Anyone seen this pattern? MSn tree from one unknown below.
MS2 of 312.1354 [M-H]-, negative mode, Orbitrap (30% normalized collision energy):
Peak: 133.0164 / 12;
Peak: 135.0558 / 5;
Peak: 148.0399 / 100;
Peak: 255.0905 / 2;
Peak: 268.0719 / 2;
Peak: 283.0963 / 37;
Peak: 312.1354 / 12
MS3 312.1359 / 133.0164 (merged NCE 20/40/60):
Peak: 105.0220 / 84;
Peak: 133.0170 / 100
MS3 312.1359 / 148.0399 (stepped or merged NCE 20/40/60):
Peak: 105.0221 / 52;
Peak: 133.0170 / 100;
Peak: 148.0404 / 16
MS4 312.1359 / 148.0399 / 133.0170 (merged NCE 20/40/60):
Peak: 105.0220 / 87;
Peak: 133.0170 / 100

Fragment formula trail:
C17H18N3O3-, minus C9H12N2O gives C8H6NO2-, minus CH3 gives C7H3NO2-
- Provide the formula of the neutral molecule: C17H19N3O3
- Structure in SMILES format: CCOc1ccc(C=NNC(=O)c2ccc(C)nc2)cc1OC
